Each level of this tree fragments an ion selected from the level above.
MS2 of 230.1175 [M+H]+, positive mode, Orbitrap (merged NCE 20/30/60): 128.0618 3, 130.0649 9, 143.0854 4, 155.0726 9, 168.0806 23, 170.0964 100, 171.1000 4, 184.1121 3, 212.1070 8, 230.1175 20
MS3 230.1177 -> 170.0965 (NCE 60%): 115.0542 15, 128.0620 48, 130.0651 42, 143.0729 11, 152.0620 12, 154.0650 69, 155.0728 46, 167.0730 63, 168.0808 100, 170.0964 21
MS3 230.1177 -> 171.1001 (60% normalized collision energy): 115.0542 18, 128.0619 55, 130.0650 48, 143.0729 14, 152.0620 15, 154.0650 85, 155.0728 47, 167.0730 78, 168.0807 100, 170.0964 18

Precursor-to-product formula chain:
C14H16NO2+ -(C2H4O2)-> C12H12N+
1. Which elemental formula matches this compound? C14H15NO2
2. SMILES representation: O=C(O)CC1CCCc2c1[nH]c1ccccc21
